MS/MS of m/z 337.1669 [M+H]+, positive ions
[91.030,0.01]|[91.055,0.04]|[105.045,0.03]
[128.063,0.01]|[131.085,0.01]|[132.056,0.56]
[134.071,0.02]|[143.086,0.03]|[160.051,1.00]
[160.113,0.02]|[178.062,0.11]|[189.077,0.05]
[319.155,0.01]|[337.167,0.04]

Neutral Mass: 336.1586
Formula: C19H20N4O2
Smiles: Cc1nc2c(C(=O)N3CCC(CO)(c4ccccc4)C3)ccnc2[nH]1
Instrument: Bruker timsTOF Pro 2
Collision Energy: 40 eV
Ccs: 183.3
